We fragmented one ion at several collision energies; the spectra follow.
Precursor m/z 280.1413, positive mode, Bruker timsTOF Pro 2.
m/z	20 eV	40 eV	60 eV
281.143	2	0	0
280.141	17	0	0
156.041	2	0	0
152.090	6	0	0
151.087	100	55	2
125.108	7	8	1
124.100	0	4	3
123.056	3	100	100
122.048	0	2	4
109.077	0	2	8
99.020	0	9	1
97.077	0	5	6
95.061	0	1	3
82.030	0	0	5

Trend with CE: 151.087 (C8H11N2O+) dominant early, 123.056 (C6H7N2O+) dominant late.
1. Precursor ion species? [M+H]+
2. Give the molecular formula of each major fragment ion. 151.087 C8H11N2O+; 123.056 C6H7N2O+
3. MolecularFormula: C12H17N5O3
4. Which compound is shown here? 1-ethyl-N-[(5-hydroxy-1,2,4-oxadiazol-3-yl)methyl]-N,3,5-trimethyl-1H-pyrazole-4-carboxamide
5. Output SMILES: CCn1nc(C)c(C(=O)N(C)Cc2noc(O)n2)c1C
